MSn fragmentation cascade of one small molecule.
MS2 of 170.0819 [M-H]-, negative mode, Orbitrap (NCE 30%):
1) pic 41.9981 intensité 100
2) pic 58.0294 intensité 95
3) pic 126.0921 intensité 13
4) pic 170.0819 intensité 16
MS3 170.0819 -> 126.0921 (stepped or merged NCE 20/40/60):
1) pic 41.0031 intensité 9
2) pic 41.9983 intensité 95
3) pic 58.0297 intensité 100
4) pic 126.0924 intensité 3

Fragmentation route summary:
C8H12NO3- -(CO2)-> C7H12NO-
Formula	C8H13NO3
Smiles	O=C(O)CC1CCCCC(=O)N1
Name	2-(7-oxoazepan-2-yl)acetic acid
